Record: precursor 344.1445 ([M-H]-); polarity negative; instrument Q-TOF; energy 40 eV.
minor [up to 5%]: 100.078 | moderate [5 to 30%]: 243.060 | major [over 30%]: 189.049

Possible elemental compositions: C18H23N3O2S (+2.0 ppm), C20H24ClNO2 (+6.4 ppm), C19H24NO3P (+6.9 ppm); 58 CHNOPSFCl formulas within 10 ppm. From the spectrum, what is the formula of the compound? C18H23N3O2S. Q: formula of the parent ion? C18H22N3O2S-. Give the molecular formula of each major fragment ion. 243.060 C13H11N2OS-; 189.049 C10H9N2S-; 100.078 C5H10NO-. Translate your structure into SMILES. Cc1csc(-c2cccc(NC(=O)CCNC(=O)C(C)(C)C)c2)n1. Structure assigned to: 2,2-dimethyl-N-(2-{[3-(4-methyl-1,3-thiazol-2-yl)phenyl]carbamoyl}ethyl)propanamide.
